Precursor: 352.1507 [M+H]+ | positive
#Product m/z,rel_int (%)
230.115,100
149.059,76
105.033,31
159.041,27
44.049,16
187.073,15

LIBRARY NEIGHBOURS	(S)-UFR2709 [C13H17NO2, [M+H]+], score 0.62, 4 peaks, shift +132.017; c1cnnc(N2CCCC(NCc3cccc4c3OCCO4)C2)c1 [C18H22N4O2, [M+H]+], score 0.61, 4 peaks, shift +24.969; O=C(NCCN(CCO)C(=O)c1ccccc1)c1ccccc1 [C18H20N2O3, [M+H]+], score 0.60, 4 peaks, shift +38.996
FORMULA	C19H20F3NO2
FRAGMENTS	230.115 C12H15F3N+, 159.041 C8H6F3+, 149.059 C9H9O2+, 105.033 C7H5O+, 44.049 C2H6N+
DIAGNOSTIC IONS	105.033 = benzoyl
GROUPS	ester, secondary amine, benzene ring, trifluoromethyl
SMILES	C(COC(=O)c1ccccc1)NC(C)Cc1cccc(C(F)(F)F)c1
NAME	benfluorex
INSTRUMENT	Orbitrap ID-X
COLLISION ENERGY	30% (normalized)
